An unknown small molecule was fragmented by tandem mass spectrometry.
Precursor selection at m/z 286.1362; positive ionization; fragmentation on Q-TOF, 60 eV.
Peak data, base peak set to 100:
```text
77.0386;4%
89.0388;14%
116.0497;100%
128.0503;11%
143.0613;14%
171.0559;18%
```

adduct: [M+H]+
formula: C16H16FN3O
smiles: c1(-c2nc(C(=O)N3CC4C(CF)C4C3)c[nH]2)ccccc1
name: (1R,5S,6R)-6-(fluoromethyl)-3-(2-phenyl-1H-imidazole-4-carbonyl)-3-azabicyclo[3.1.0]hexane
